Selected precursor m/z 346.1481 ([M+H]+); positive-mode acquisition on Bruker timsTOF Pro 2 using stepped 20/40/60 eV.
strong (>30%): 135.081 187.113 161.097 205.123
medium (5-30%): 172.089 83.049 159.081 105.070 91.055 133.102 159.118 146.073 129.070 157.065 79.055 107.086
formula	C19H23NO3S
fragments	187.113 C13H15O+; 161.097 C11H13O+; 135.081 C9H11O+
diagnostic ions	91.055 = benzyl/tropylium
smiles	Cc1ccc(CNC(=O)Cc2cccs2)c(OCC2CCOC2)c1
